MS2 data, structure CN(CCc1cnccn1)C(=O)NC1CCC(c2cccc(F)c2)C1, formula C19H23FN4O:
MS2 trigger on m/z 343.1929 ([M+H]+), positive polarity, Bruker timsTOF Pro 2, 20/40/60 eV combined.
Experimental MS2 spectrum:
79.0294|22(C4H3N2+) 95.0605|1000(C5H7N2+) 107.0604|277(C6H7N2+) 109.0450|74(C7H6F+) 138.1029|798(C7H12N3+) 164.0822|103(C8H10N3O+) 343.1929|55(C19H24FN4O+)
